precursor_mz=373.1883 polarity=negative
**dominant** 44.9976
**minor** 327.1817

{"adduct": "[M+HCOO]-", "formula": "C18H24N4O2", "precursor_ion": "C19H25N4O4-", "fragments": "327.1817 C18H23N4O2-", "neutral_losses": "CH2O2 (formic acid from the adduct) to 327.1817", "smiles": "CCn1cc(NC(=O)NCCCN2CCCC2=O)c2ccccc21", "instrument": "Orbitrap ID-X", "collision_energy": "NCE 20"}
